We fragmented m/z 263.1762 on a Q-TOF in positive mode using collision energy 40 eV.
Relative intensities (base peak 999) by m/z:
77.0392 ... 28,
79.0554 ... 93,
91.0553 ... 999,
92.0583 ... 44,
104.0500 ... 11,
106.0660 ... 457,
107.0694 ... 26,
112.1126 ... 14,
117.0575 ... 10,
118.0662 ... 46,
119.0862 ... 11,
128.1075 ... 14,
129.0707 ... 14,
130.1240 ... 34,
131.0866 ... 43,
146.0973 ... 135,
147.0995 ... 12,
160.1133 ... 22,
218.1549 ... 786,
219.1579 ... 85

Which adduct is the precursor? [M+H]+
Formula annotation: C15H22N2O2
Top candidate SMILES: CCC1CN(C(=O)C(N)c2ccccc2)CC(C)O1
